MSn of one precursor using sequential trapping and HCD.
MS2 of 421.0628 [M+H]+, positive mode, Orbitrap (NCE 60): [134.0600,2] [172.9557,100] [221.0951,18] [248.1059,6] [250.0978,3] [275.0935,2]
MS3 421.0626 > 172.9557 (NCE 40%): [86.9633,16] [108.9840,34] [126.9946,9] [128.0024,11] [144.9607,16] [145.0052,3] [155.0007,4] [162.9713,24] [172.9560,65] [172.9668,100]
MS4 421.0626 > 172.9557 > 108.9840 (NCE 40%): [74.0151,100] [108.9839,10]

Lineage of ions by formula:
C22H15Cl2N4O+ -(C15H12N4)-> C7H3Cl2O+ -(CHClO)-> C6H2Cl+
1. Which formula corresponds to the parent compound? C22H14Cl2N4O
2. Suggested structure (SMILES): O=C(Nc1ccc2[nH]nc(-c3ccc4[nH]ccc4c3)c2c1)c1c(Cl)cccc1Cl
3. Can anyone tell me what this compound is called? MD2-TLR4-IN-1
